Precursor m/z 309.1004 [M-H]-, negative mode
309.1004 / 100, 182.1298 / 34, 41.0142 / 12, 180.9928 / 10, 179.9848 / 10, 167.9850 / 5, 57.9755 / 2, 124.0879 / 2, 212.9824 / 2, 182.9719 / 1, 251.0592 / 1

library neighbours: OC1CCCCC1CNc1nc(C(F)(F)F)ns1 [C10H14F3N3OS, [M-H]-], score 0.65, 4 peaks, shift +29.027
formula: C11H17F3N4OS
smiles: CC1(C)CN(CCNc2nc(C(F)(F)F)ns2)CCO1
instrument: Orbitrap ID-X
collision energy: merged NCE 20/45/60
